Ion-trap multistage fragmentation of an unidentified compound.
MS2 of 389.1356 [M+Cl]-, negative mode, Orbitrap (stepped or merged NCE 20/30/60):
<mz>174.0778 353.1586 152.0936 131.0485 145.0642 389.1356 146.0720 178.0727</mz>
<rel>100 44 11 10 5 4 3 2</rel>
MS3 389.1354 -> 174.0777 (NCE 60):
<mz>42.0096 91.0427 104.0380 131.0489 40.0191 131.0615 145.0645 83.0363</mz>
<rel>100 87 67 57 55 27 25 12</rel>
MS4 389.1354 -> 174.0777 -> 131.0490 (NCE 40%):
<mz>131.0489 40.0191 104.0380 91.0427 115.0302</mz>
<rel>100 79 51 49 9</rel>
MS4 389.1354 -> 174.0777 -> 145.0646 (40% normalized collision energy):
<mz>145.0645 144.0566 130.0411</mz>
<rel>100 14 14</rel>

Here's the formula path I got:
C15H18ClN10O- -(C7H10ClN5O)-> C8H8N5- -(CH3N2)-> C7H5N3-
C15H18ClN10O- -(C7H10ClN5O)-> C8H8N5- -(HN2)-> C8H7N3-
FORMULA	C15H18N10O
SMILES	Cc1nnnn1-c1cccc(NC(=O)NC2CCc3nnnn3CC2)c1
